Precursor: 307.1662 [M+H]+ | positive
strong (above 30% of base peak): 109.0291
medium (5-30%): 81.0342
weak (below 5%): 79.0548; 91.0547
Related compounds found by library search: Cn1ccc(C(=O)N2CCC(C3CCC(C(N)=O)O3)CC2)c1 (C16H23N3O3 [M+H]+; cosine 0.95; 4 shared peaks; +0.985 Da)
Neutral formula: C16H22N2O4
How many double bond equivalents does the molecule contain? 7
Common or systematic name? (2R,3S)-2-[1-(5-methylfuran-3-carbonyl)piperidin-4-yl]oxolane-3-carboxamide
Report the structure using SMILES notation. Cc1cc(C(=O)N2CCC(C3OCCC3C(N)=O)CC2)co1
Instrument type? Bruker timsTOF Pro 2
Which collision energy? 60 eV
Collision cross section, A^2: 169.5
